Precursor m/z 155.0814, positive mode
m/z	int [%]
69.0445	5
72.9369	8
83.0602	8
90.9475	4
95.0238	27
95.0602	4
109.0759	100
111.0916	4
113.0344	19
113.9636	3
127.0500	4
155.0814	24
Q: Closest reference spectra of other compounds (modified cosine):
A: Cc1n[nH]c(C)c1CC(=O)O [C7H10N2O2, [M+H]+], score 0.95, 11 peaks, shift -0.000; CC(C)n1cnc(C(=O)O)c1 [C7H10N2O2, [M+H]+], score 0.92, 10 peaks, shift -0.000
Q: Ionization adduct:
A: [M+H]+
Q: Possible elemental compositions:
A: C7H10N2O2 (-0.7 ppm)
Q: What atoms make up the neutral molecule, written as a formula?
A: C7H10N2O2
Q: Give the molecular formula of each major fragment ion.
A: 111.0916 C6H11N2+, 109.0759 C6H9N2+, 95.0602 C5H7N2+, 95.0238 C4H3N2O+, 83.0602 C4H7N2+
Q: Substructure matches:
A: carboxylic acid; pyrazole
Q: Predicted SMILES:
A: Cc1nn(C)cc1CC(=O)O
Q: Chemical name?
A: (1,3-dimethyl-1H-pyrazol-4-yl)acetic acid
Q: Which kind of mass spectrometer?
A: Orbitrap ID-X
Q: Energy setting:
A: NCE 30
